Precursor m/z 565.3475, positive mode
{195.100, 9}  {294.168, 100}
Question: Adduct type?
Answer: [2M+Na]+
Question: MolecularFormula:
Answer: C14H25NO4
Question: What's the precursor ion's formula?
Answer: C28H50N2NaO8+
Question: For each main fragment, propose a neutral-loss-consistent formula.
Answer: 294.168 C14H25NNaO4+
Question: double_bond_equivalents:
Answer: 3
Question: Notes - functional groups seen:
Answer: carboxylic acid, amide
Question: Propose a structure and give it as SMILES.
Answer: CC1CCCC(OCC(=O)NC(C(=O)O)C(C)C)C1
Question: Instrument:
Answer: Bruker timsTOF Pro 2
Question: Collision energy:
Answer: 20/40/60 eV combined
Question: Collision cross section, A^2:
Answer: 255.1
